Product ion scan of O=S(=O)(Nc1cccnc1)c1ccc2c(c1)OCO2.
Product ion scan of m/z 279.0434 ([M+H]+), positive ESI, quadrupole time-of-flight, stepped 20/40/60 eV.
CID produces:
- 67.0420 25
- 93.0453 10
- 94.0532 74
- 157.0073 4
- 279.0439 100
Ion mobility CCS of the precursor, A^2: 162.4
